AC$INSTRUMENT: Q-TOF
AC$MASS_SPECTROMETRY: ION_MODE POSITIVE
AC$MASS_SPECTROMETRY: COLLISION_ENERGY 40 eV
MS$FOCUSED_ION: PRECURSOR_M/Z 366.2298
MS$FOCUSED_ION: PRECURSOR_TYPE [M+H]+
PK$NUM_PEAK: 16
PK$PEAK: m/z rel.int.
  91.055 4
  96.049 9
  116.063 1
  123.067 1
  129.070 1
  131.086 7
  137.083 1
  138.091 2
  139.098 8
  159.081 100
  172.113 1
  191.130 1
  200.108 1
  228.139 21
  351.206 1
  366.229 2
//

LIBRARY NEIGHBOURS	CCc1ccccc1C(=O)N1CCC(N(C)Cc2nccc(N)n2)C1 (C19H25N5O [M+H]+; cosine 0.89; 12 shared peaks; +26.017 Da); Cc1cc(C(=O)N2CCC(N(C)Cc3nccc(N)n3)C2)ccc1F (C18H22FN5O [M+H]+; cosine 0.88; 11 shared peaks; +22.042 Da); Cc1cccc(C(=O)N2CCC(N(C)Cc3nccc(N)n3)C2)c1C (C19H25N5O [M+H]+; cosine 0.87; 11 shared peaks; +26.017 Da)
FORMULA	C21H27N5O
PRECURSOR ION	C21H28N5O+
FRAGMENTS	228.139 C15H18NO+, 159.081 C11H11O+, 139.098 C6H11N4+
SMILES	O=C(c1ccc2c(c1)CCCC2)N1CCC(N(C)Cc2nccc(N)n2)C1
